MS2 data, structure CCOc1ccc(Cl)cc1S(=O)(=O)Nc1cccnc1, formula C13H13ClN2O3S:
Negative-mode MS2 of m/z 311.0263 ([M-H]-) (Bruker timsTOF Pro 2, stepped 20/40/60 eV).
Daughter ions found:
strong (>30%): 311.0267 282.9959
medium (5-30%): 217.0177 141.9828 125.9880 93.0462 92.0386 181.0410 91.0307 126.9961
weak (<5%): 201.0229 280.9792 153.0460 191.0138
CCS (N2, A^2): 164.2
